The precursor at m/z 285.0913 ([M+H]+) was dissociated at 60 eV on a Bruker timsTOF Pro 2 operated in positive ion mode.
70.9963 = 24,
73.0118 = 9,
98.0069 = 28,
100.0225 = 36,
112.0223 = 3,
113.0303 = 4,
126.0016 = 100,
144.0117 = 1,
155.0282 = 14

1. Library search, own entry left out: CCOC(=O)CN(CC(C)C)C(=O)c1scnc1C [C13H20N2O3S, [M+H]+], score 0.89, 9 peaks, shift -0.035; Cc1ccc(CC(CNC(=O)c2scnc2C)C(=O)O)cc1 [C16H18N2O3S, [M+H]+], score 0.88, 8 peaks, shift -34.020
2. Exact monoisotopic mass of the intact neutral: 284.0831
3. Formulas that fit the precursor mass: C20H12O2 (+1.0 ppm), C12H16N2O4S (+3.3 ppm), C11H18ClFO5 (+4.7 ppm), C10H13FN6OS (-5.4 ppm), C7H14F2N6O2S (-9.4 ppm); 40 CHNOPSFCl formulas within 10 ppm
4. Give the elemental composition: C12H16N2O4S
5. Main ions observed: 155.0282 C6H7N2OS+; 126.0016 C5H4NOS+; 100.0225 C4H6NS+; 98.0069 C4H4NS+
6. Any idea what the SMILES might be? Cc1ncsc1C(=O)N(CC(=O)O)C1CCOCC1
